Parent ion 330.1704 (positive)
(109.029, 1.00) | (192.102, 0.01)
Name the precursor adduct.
[M+H]+
Candidate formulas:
C19H23NO4 (+1.3 ppm), C17H20FN5O (-6.3 ppm), C19H24ClN3 (-8.4 ppm); 36 CHNOPSFCl formulas within 10 ppm
Suggest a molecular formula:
C19H23NO4
MS2 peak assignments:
109.029 C6H5O2+
Structural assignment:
C1CN(C(=O)c2ccoc2C)CCC1Oc1ccccc1OCC
Instrument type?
Bruker timsTOF Pro 2
CE:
40 eV
Collision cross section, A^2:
176.2
